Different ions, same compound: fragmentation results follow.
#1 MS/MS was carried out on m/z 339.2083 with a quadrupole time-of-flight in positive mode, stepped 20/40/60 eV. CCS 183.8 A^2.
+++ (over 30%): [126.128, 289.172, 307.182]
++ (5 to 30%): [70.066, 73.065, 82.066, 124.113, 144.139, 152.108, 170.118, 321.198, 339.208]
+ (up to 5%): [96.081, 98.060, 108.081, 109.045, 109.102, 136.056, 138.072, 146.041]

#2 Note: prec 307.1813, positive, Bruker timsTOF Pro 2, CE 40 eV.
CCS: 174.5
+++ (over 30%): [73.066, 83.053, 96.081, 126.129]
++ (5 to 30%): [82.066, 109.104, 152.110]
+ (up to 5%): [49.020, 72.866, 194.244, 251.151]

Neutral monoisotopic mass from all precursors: 338.2010 from 339.2083 as [M+H]+, 338.2002 from 307.1813 as [M+H-CH3OH]+.
{"formula": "C18H27FN2O3", "fragments": "from the [M+H]+ precursor, 307.182 C17H24FN2O2+, 289.172 C17H22FN2O+, 170.118 C9H16NO2+, 126.128 C8H16N+, 124.113 C8H14N+", "smiles": "COC(CNC(=O)N1CC(C)(C)OC(C)(C)C1)c1ccc(F)cc1", "name": "N-[2-(4-fluorophenyl)-2-methoxyethyl]-2,2,6,6-tetramethylmorpholine-4-carboxamide"}
